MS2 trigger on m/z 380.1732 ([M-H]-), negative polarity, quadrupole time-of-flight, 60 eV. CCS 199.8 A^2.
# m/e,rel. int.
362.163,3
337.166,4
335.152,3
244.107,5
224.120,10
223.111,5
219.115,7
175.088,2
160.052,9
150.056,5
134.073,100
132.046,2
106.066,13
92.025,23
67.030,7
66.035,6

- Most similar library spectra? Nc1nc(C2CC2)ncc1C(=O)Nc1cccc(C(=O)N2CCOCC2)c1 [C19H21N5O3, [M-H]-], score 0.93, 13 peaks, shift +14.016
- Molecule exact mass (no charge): 381.1801
- Give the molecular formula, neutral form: C20H23N5O3
- Major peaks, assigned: 134.073 C7H8N3-; 106.066 C7H8N-; 92.025 C4H2N3-
- Structure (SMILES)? Cc1ccc(NC(=O)c2cnc(C3CC3)nc2N)cc1C(=O)N1CCOCC1
- Name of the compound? 4-amino-2-cyclopropyl-N-[4-methyl-3-(morpholine-4-carbonyl)phenyl]pyrimidine-5-carboxamide
